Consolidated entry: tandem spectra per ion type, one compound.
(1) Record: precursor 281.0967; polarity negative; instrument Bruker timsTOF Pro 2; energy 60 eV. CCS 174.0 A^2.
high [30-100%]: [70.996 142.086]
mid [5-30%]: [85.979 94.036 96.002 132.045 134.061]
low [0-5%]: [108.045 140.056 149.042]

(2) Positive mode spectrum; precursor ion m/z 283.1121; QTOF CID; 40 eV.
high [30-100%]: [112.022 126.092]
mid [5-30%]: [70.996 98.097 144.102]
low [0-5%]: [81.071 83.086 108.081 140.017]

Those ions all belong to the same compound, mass 282.1040 from 281.0967 as [M-H]-; 282.1048 from 283.1121 as [M+H]+.
What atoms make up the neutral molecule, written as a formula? C13H18N2O3S
Product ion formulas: from the [M-H]- precursor, 142.086 C7H12NO2-, 134.061 C8H8NO-, 132.045 C8H6NO-, 108.045 C6H6NO-
Identity: rac-(2R,4R)-2-methyl-1-[2-(2-methyl-1,3-thiazol-4-yl)acetyl]piperidine-4-carboxylic acid
Predicted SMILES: Cc1nc(CC(=O)N2CCC(C(=O)O)CC2C)cs1
